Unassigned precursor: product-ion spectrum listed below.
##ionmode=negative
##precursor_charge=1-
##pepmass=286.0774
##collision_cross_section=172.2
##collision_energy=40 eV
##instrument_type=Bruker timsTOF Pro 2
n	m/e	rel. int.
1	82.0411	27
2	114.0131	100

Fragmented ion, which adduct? [M-H]-. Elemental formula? C13H13N5OS. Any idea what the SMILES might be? n1cn(C)c(SCCC(=O)Nc2ccc(C#N)cc2)n1.
